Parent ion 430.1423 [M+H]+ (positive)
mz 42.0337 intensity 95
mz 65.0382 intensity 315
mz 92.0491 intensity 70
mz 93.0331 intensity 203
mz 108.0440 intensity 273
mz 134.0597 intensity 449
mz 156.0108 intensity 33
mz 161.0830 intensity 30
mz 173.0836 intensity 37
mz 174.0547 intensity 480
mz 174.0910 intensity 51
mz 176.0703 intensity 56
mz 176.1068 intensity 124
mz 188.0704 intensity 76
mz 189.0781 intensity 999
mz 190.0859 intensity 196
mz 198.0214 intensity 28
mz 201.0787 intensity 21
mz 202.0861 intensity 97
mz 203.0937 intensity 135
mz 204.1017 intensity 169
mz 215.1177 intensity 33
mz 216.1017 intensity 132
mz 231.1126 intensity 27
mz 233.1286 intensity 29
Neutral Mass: 429.1358
Candidate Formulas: C16H29ClF5NS2 (0.0 ppm), C11H21F2N9O5S (-1.0 ppm), C21H23N3O5S (-1.9 ppm), C16H22Cl2FN9 (-2.1 ppm), C24H25ClFNOS (+4.9 ppm); 100 CHNOPSFCl formulas within 5 ppm
Formula: C21H23N3O5S
Class: Benzenoids / Benzene and substituted derivatives
Smiles: COc1ccc2c(c1)C1(CCN(S(=O)(=O)c3ccc(NC(C)=O)cc3)C1)C(=O)N2C
Name: N-[4-({5-METHOXY-1-METHYL-2-OXO-1,2-DIHYDROSPIRO[INDOLE-3,3'-PYRROLIDIN]-1'-YL}SULFONYL)PHENYL]ACETAMIDE
Instrument: Orbitrap ID-X
Collision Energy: 60% (normalized)
